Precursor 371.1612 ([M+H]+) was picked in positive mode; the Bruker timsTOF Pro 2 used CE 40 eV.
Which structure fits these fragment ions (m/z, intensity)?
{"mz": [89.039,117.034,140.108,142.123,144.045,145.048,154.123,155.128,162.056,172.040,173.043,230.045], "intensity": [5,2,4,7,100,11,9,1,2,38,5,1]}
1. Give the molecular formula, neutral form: C20H22N2O5
2. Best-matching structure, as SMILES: O=C(OCC(=O)N1CCOC2CCCCC21)c1cc2ccccc2c(=O)[nH]1
3. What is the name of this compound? 2-(octahydro-2H-1,4-benzoxazin-4-yl)-2-oxoethyl 1-oxo-1,2-dihydroisoquinoline-3-carboxylate
